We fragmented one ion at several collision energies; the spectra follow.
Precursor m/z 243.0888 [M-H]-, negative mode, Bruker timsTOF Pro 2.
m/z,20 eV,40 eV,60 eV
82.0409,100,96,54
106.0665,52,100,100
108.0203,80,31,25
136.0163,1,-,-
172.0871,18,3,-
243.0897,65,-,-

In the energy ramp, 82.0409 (C3H4N3-) starts as the base peak and 106.0665 (C7H8N-) ends as it.
Question: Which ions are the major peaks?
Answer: 108.0203 C4H2N3O-, 106.0665 C7H8N-, 82.0409 C3H4N3-
Question: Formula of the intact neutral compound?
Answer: C12H12N4O2
Question: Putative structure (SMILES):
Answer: Cc1cccc(NC(=O)C(=O)Nc2cc[nH]n2)c1
